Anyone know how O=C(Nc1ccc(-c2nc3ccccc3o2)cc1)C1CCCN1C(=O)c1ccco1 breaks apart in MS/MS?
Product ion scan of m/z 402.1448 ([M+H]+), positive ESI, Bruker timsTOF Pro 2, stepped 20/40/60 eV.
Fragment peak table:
m/z (Th)	Height %
95.013	100
164.071	95
192.066	22
211.087	3
402.145	3
